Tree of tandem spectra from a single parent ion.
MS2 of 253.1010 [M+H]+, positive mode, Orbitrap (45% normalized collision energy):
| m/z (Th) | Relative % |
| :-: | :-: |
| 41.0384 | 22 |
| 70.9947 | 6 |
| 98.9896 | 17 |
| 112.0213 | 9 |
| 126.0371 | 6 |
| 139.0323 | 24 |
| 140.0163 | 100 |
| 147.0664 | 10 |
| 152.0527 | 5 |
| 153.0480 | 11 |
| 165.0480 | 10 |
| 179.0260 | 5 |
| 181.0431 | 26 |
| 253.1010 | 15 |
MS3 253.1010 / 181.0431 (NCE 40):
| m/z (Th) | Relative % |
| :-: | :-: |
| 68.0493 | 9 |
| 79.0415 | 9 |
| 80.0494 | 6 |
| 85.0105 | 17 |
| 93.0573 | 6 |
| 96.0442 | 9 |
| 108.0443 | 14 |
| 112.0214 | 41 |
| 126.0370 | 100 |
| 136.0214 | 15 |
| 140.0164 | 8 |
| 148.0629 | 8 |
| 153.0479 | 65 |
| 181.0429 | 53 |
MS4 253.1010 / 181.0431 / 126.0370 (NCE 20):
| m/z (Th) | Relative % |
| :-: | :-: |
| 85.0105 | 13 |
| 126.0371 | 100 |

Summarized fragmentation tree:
C12H17N2O2S+, minus C4H8O gives C8H9N2OS+, minus C2HNO gives C6H8NS+
Q: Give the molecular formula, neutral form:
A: C12H16N2O2S
Q: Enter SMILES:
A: Cc1nsc(C)c1C(=O)N(C1CC1)C1COC1
